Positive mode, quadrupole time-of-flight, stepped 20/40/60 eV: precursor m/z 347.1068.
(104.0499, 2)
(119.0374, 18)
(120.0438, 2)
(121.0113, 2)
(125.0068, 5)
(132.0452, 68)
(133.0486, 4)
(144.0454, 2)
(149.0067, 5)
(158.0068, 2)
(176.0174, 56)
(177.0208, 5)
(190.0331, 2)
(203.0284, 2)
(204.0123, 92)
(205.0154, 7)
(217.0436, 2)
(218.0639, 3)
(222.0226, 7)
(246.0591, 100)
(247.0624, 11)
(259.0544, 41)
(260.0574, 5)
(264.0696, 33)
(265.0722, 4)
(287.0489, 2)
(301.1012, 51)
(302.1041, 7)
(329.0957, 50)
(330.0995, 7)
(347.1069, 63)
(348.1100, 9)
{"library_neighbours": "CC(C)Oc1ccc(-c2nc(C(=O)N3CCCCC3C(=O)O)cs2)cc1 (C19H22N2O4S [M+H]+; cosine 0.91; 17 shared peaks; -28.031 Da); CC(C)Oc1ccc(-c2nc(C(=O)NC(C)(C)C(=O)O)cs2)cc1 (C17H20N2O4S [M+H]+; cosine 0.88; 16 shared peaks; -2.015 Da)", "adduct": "[M+H]+", "neutral_mass": "346.0987", "formula": "C17H18N2O4S", "rdbe": "10", "groups": "carboxylic acid; amide; benzene ring; thiazole", "smiles": "CC(C)Oc1ccc(-c2nc(C(=O)NC3(C(=O)O)CC3)cs2)cc1"}
